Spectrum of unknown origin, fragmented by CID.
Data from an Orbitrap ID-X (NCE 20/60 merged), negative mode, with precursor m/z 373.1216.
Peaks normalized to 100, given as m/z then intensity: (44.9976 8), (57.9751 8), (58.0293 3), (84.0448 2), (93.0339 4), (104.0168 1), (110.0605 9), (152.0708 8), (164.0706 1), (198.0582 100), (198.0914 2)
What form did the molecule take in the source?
[M+HCOO]-
Assign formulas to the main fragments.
198.0582 C9H12NO2S-, 152.0708 C8H10NO2-, 110.0605 C6H8NO-, 93.0339 C6H5O-, 58.0293 C2H4NO-
Formula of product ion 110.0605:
C6H8NO-
Give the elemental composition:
C18H20N2O2S
How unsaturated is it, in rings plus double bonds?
10
List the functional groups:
amide, thioether, benzene ring, indole, furan
Annotation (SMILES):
Cc1ccc(CNC(=O)CCSCc2c[nH]c3ccccc23)o1
